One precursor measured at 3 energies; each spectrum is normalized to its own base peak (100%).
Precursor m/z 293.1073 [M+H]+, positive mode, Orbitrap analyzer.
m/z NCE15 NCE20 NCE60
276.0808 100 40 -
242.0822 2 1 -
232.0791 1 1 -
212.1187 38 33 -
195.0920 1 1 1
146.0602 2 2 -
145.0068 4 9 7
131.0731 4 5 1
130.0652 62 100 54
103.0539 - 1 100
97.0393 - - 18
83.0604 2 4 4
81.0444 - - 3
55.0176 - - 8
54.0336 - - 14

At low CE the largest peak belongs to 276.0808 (C13H14N3O2S+); by high CE, 103.0539 (C8H7+) is largest.
FORMULA: C13H16N4O2S
SMILES: Cn1nccc1S(=O)(=O)NC1Cc2ccccc2C1N
